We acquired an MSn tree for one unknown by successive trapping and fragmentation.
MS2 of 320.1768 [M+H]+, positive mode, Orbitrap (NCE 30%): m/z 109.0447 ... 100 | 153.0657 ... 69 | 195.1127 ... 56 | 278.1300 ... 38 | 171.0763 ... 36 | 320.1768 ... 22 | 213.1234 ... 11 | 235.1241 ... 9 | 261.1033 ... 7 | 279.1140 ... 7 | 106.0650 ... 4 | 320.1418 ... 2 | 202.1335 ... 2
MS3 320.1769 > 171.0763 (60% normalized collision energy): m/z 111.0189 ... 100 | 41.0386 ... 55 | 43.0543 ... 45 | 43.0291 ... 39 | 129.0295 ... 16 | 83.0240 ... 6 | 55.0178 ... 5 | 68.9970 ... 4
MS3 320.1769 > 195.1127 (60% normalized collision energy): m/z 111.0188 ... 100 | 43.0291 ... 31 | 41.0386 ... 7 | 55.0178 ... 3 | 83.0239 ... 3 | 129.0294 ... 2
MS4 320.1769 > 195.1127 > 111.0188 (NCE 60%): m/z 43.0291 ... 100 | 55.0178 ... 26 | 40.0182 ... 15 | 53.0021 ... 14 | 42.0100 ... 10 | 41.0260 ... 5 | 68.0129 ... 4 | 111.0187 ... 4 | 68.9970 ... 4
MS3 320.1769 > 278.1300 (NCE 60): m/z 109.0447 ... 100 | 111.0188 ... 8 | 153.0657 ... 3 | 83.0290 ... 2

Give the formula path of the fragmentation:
C17H23FN3O2+ -(C7H8FN)-> C10H15N2O2+
C17H23FN3O2+ -(C3H6)-> C14H17FN3O2+
Formula	C17H22FN3O2
Smiles	CCCOc1nn(CCC)cc1C(=O)NCc1ccc(F)cc1
